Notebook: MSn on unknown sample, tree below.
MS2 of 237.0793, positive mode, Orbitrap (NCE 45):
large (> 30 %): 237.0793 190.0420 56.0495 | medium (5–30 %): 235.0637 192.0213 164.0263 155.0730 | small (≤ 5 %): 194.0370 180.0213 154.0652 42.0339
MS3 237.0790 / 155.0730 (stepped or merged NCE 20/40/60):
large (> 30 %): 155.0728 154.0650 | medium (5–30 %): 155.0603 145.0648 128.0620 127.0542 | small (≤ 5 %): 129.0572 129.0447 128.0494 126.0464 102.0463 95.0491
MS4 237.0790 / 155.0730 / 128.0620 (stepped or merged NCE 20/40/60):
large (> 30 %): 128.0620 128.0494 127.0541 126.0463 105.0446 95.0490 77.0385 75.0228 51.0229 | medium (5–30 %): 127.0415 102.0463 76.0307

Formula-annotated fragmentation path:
C12H14ClN2O+, minus CH5ClNO gives C11H9N+, minus CHN gives C10H8+
So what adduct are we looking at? [M+H]+. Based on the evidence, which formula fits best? C12H13ClN2O. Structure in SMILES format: O=C1Nc2cc(Cl)ccc2C12CCNCC2.
